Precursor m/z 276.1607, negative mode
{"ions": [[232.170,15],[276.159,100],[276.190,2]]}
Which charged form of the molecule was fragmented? [M-H]-
Molecular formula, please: C16H23NO3
Annotate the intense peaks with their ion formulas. 232.170 C15H22NO-
Double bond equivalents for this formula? 6
What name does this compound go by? 2-[(4-tert-butylphenyl)formamido]-3-methylbutanoic acid
Proposed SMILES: O=C(O)C(NC(=O)c1ccc(C(C)(C)C)cc1)C(C)C
Instrument: Orbitrap ID-X
Which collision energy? 20% (normalized)
